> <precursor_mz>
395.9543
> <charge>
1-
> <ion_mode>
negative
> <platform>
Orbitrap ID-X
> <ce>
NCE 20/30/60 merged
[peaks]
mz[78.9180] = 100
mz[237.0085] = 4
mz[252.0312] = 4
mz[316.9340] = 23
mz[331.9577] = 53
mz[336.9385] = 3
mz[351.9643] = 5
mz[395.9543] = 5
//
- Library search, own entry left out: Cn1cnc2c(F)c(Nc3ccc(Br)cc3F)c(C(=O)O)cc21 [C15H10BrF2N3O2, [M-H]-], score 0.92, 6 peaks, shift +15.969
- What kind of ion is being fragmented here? [M-H]-
- Neutral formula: C15H10BrClFN3O2
- State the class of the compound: Benzenoids > Benzene and substituted derivatives > Benzoic acids and derivatives
- What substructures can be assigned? carboxylic acid, aniline nitrogen, benzene ring, imidazole, aryl fluoride, aryl chloride, aryl bromide
- SMILES: Cn1cnc2c(F)c(Nc3ccc(Br)cc3Cl)c(C(=O)O)cc21
